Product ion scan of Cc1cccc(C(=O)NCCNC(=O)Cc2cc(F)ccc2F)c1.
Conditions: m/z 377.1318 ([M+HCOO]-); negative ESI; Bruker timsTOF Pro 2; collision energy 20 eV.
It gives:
127.036 : 11
203.079 : 5
203.084 : 34
311.118 : 74
311.125 : 10
312.139 : 5
331.126 : 100
